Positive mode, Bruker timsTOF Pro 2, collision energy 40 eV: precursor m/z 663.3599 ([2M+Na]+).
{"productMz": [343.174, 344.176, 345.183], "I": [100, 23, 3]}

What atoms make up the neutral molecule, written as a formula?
C16H24N4O3
Q: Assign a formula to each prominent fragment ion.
343.174 C16H24N4NaO3+
